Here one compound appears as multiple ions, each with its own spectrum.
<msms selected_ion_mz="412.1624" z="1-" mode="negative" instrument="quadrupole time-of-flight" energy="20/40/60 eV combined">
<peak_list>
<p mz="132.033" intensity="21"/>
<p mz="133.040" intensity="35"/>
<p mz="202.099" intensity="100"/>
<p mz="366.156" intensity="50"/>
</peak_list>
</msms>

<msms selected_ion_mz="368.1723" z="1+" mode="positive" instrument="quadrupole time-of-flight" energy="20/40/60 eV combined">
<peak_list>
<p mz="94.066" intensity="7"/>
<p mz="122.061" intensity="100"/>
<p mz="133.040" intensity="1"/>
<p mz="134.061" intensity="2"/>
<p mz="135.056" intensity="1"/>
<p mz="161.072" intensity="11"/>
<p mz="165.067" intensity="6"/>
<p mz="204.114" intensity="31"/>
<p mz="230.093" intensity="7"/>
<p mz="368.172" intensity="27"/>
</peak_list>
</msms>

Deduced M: 367.1642 from 412.1624 as [M+HCOO]-; 367.1650 from 368.1723 as [M+H]+.
- What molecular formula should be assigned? C19H21N5O3
- Dominant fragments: from the [M+H]+ precursor, 230.093 C12H12N3O2+; 204.114 C11H14N3O+; 161.072 C9H9N2O+; 122.061 C7H8NO+; 94.066 C6H8N+
- Annotated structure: COc1ccc(CNC(=O)N2CCN(c3nc4ccccc4o3)CC2)cn1
